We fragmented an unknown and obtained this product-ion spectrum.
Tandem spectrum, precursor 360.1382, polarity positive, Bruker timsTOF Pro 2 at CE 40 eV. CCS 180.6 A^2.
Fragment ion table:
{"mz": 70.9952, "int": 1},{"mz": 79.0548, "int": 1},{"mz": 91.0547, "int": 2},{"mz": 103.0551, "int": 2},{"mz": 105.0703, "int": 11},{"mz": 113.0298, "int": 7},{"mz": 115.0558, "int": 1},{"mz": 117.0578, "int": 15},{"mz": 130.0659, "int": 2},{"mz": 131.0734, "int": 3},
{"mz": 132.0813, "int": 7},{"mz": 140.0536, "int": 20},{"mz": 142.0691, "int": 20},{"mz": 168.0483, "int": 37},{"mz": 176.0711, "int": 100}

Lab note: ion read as [M+H]+, so M = 360.1382 - 1.0073 = 359.1309 Da.
Got 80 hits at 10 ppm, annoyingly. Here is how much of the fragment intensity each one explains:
C18H21N3O3S +1.6 ppm, 99%
C15H22FN3O4S -1.6 ppm, 99%
C16H26NO4PS -3.0 ppm, 99%
Fragment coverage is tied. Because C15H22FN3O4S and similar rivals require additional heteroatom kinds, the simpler C18H21N3O3S is chosen (+1.6 ppm; RDBE 10).
Diagnostic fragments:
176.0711 C10H10NO2+, loss of C8H12N2OS
168.0483 C8H10NOS+, loss of C10H12N2O2
142.0691 C7H12NS+, loss of C11H10N2O3
140.0536 C7H10NS+, loss of C11H12N2O3
132.0813 C9H10N+, loss of C9H12N2O3S
117.0578 C8H7N+, loss of C10H15N2O3S
113.0298 C5H7NS+, loss of C13H15N2O3
Explained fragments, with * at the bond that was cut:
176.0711 *Cc1cccc(N2CCOC2=O)c1
168.0483 *C(=O)c1sc(CCC)nc1C
142.0691 *c1sc(CCC)nc1C
140.0536 *c1sc(CCC)nc1C
Compound: 4-methyl-N-{[3-(2-oxo-1,3-oxazolidin-3-yl)phenyl]methyl}-2-propyl-1,3-thiazole-5-carboxamide. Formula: C18H21N3O3S. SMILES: CCCc1nc(C)c(C(=O)NCc2cccc(N3CCOC3=O)c2)s1.
